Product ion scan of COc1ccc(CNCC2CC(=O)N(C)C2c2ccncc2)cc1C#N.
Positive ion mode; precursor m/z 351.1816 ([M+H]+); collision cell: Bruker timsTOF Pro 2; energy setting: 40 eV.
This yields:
92.0502	9
129.0706	3
135.0924	100
174.0915	3
178.0982	20
